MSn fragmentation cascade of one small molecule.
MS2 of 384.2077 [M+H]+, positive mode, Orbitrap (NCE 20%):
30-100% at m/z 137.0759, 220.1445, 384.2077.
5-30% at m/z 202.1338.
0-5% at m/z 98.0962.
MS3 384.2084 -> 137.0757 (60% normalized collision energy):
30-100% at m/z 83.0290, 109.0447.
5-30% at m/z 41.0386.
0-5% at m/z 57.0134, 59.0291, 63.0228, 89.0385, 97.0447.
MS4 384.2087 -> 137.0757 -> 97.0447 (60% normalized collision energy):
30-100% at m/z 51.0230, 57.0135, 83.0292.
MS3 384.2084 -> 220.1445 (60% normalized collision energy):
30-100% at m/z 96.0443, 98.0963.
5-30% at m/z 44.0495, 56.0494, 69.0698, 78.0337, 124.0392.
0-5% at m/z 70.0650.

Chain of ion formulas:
C22H27FN3O2+ -(C13H17N3O2)-> C9H10F+ -(C3H4)-> C6H6F+
C22H27FN3O2+ -(C10H9FO)-> C12H18N3O+
State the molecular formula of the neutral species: C22H26FN3O2. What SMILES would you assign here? CC(C)(C(=O)N1CCC(CNC(=O)c2ccccn2)CC1)c1ccc(F)cc1.
